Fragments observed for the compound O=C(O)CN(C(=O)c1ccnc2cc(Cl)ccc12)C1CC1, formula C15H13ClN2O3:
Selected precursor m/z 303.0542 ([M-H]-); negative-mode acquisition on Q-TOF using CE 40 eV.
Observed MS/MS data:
+++ (over 30%): [162.0116 [C9H5ClN-]]
++ (5 to 30%): [176.0273, 216.0096, 229.0550 [C13H10ClN2-], 257.0487 [C14H10ClN2O-]]
+ (up to 5%): [166.0528, 201.0246, 216.0450]
CCS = 244.2
